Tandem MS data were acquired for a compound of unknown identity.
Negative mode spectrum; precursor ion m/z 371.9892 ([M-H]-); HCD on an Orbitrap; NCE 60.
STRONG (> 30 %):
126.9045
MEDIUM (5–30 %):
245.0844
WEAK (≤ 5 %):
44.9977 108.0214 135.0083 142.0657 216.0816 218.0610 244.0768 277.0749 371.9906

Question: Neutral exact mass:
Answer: 372.9964
Question: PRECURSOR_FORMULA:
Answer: C17H11INO-
Question: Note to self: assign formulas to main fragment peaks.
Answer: 245.0844 C17H11NO-, 126.9045 I-
Question: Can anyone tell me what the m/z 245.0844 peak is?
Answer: C17H11NO-
Question: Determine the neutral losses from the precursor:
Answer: I (an iodine radical) to 245.0844
Question: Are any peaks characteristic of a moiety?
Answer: 126.9045 = iodide
Question: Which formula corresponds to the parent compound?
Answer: C17H12INO
Question: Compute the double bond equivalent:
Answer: 12
Question: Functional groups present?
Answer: ketone; benzene ring
Question: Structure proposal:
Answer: c1cc(C(=O)c2c[nH]cc2-c2ccccc2)ccc1I
